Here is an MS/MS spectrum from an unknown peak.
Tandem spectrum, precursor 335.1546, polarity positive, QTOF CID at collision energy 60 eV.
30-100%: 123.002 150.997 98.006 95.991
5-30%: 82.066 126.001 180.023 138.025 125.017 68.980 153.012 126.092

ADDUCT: [M+H]+
FORMULA: C16H22N4O2S
SMILES: CC(C)N(C)C(=O)C1CCN(C(=O)c2csc3cncn23)CC1
